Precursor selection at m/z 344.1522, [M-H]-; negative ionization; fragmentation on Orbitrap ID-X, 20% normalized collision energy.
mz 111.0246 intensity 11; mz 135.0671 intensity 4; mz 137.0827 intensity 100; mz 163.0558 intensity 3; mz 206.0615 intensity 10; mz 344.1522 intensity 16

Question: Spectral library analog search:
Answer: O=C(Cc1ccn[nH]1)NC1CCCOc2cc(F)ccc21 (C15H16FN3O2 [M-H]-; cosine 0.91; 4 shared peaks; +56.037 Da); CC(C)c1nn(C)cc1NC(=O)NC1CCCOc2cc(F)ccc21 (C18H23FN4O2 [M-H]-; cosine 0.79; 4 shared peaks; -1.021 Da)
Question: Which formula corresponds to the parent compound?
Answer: C17H20FN5O2
Question: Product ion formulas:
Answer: 137.0827 C6H9N4-, 135.0671 C6H7N4-, 111.0246 C6H4FO-
Question: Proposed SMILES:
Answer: Cc1nc2n(n1)CCN(C(=O)NC1CCCOc3cc(F)ccc31)C2
